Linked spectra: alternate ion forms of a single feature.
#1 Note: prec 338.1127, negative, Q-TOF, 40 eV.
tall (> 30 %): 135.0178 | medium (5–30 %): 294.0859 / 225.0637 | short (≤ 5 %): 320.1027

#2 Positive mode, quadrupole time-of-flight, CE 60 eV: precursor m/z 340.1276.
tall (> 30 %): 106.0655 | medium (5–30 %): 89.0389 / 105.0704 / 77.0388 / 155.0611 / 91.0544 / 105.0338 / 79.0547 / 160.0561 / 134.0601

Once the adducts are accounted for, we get 339.1200 from 338.1127 as [M-H]-; 339.1203 from 340.1276 as [M+H]+.
{"formula": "C16H16F3N3O2", "fragments": "from the [M+H]+ precursor, 106.0655 C7H8N+, 105.0338 C7H5O+, 91.0544 C7H7+, 89.0389 C7H5+, 77.0388 C6H5+", "smiles": "O=C(NC1CC(O)C1)c1ccc(Cn2ccc(C(F)(F)F)n2)cc1"}
